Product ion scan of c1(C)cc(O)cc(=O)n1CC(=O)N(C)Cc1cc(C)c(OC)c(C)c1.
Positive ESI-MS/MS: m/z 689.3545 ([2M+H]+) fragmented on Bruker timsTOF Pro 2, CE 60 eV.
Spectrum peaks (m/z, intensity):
(166.050,100), (149.097,77), (138.055,15), (84.044,2)
Collision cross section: 255.8
